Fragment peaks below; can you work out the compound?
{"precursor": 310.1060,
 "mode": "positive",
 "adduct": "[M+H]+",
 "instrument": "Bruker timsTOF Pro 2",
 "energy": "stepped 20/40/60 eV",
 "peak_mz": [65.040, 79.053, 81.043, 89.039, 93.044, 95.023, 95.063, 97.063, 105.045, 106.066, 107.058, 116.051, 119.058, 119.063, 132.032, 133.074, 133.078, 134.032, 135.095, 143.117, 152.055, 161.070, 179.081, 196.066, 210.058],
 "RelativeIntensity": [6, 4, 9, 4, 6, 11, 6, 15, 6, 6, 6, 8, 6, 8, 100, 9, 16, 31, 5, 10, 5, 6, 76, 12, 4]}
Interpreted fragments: 196.066 C9H11ClN3+; 179.081 C9H11N2O2+; 132.032 C4H7ClN3+; 95.023 C4H3N2O+; 81.043 C4H5N2+. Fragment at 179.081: C9H11N2O2+. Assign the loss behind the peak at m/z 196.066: C4H6N2O2. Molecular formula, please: C13H16ClN5O2. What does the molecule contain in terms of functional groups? amide; pyrazole; aryl chloride. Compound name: (2R,3R)-N-(4-chloro-3-methyl-1H-pyrazol-5-yl)-2-(1H-pyrazol-5-yl)oxane-3-carboxamide. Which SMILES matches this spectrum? Cc1n[nH]c(NC(=O)C2CCCOC2c2ccn[nH]2)c1Cl.
